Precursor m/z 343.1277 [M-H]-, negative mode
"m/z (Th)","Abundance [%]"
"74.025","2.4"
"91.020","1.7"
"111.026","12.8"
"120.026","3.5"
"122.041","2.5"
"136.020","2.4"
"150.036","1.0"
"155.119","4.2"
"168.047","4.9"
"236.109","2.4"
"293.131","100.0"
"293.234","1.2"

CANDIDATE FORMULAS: C16H19F3N2O3 (+0.6 ppm), C13H24Cl2F2N4 (+1.1 ppm), C11H26Cl2N6S (+9.6 ppm); 71 CHNOPSFCl formulas within 10 ppm
FORMULA: C16H19F3N2O3
FRAGMENTS: 293.131 C15H18FN2O3-; 155.119 C8H15N2O-; 120.026 C7H3FN-
SMILES: FC(F)Oc1cc(F)ccc1C(=O)NCC(=O)NC1CCCCC1
INSTRUMENT: Bruker timsTOF Pro 2
COLLISION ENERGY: stepped 20/40/60 eV
CCS: 177.1
